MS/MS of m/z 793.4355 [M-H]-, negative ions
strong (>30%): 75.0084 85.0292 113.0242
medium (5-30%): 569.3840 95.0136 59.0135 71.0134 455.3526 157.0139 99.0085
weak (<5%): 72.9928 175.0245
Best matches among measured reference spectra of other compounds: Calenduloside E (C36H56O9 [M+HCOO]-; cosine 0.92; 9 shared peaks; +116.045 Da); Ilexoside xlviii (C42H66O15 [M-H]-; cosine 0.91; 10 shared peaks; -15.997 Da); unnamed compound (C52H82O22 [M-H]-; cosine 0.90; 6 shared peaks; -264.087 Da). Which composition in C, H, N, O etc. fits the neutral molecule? C42H66O14. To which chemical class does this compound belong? Lipids and lipid-like molecules > Prenol lipids > Terpene glycosides. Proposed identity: Wedelin. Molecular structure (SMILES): CC1(C)CCC2(C(=O)OC3OC(CO)C(O)C(O)C3O)CCC3(C)C(=CCC4C5(C)CCC(OC6OC(C(=O)O)C(O)C(O)C6O)C(C)(C)C5CCC43C)C2C1. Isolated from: Panax japonicus, Chenopodium quinoa, among others. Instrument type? Orbitrap ID-X. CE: NCE 45%.
